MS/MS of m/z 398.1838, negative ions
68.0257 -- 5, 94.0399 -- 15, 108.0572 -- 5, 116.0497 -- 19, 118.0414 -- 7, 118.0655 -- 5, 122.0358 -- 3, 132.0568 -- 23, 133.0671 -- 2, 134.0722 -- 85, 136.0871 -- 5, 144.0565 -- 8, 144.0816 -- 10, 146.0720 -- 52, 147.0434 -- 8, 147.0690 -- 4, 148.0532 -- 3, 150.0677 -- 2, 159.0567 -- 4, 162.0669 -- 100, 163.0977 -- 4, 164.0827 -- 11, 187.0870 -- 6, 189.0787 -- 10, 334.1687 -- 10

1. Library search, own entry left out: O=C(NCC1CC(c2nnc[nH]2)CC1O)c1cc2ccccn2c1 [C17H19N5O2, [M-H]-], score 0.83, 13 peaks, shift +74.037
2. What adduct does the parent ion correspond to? [M+HCOO]-
3. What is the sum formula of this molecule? C19H23N5O2
4. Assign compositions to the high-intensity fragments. 162.0669 C8H8N3O-; 146.0720 C8H8N3-; 134.0722 C7H8N3-; 132.0568 C7H6N3-; 116.0497 C8H6N-
5. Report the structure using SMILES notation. CCn1cc(C(=O)NCC2CC(c3nnc[nH]3)CC2O)c2ccccc21
6. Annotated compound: 1-ethyl-N-{[(1S,2S,4R)-2-hydroxy-4-(4H-1,2,4-triazol-3-yl)cyclopentyl]methyl}-1H-indole-3-carboxamide
7. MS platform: Bruker timsTOF Pro 2
8. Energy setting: 60 eV
9. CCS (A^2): 192.6
